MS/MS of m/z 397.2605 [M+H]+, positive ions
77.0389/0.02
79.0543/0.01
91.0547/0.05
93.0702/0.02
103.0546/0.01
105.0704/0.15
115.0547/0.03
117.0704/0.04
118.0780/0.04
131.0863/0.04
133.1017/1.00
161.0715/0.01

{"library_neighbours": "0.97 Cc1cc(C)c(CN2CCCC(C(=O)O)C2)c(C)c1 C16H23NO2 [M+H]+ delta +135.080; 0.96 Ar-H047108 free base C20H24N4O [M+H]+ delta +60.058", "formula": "C23H32N4O2", "precursor_ion": "C23H33N4O2+", "rdbe": "10", "smiles": "Cc1cc(C)c(CNCC2CCn3ncc(C(=O)N4CCOCC4)c3C2)c(C)c1", "instrument": "Bruker timsTOF Pro 2", "collision_energy": "60 eV", "ccs": "195.9"}
